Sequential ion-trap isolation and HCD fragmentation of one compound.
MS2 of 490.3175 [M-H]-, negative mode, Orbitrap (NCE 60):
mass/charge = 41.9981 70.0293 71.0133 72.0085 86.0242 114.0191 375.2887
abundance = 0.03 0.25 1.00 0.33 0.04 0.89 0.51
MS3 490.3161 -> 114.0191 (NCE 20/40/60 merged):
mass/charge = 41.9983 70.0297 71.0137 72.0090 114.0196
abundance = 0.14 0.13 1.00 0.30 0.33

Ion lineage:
C28H44NO6- -(C24H40O3)-> C4H4NO3-
Based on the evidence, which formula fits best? C28H45NO6
Identify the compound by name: alpha-2,3-sialyltransferase-IN-1
Enter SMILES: CC(CCC(=O)O)C1CCC2C3CCC4CC(OC(=O)C(N)CC(=O)O)CCC4(C)C3CCC12C
